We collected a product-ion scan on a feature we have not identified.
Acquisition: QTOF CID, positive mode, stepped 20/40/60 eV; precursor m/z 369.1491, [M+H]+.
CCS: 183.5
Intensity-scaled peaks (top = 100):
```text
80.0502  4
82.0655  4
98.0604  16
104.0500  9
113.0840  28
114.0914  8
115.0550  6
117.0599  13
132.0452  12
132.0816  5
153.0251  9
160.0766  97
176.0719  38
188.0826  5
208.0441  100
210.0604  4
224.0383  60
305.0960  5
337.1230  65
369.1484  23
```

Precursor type [M+H]+; M(neutral) = 369.1491 - 1.0073 = 368.1418 Da.
Elemental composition C17H24N2O5S (+3.3 ppm, RDBE 7), picked from 95 formulas within 10 ppm.
Assign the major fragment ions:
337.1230 C16H21N2O4S+, loss of methanol (CH4O)
224.0383 C10H10NO3S+, loss of C7H15NO2
208.0441 C10H10NO2S+, loss of C7H15NO3
160.0766 C10H10NO+, loss of C7H15NO4S
132.0452 C8H6NO+, loss of C9H19NO4S
113.0840 C6H11NO+, loss of C11H14NO4S
98.0604 C5H8NO+, loss of C12H17NO4S
Fragmentation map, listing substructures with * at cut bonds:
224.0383 *S(=O)(=O)c1ccc(N2CCCC2=O)cc1
160.0766 *c1ccc(N2CCCC2=O)cc1
98.0604 *C1CC(OC)CN1*
All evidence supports C17H24N2O5S with the connectivity COCC1CC(OC)CN1S(=O)(=O)c1ccc(N2CCCC2=O)cc1.
